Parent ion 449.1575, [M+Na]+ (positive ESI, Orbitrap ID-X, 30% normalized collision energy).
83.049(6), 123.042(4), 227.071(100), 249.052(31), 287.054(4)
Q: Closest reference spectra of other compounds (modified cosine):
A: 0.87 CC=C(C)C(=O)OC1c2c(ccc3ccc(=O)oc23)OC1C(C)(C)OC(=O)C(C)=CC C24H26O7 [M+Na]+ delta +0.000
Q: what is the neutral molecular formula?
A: C24H26O7
Q: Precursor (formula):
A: C24H26NaO7+
Q: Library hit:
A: 3'-Angeloyloxy-4'-senecioyloxy-2',3'-dihydrooroselol
Q: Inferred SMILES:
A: CC=C(C)C(=O)OC1c2c(ccc3ccc(=O)oc23)OC1C(C)(C)OC(=O)C=C(C)C
